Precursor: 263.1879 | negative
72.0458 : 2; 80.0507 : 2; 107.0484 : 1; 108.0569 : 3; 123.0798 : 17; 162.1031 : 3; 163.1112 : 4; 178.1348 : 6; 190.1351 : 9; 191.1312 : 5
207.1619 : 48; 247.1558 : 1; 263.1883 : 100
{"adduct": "[M-H]-", "formula": "C14H24N4O", "fragments": "207.1619 C11H19N4-, 191.1312 C10H15N4-, 190.1351 C11H16N3-, 178.1348 C10H16N3-, 123.0798 C8H11O-, 108.0569 C5H6N3-", "groups": "amide; piperidine", "smiles": "CCC(=O)N1CCC(Cc2n[nH]c(C(C)C)n2)CC1", "instrument": "Bruker timsTOF Pro 2", "collision_energy": "stepped 20/40/60 eV", "ccs": "173.6"}
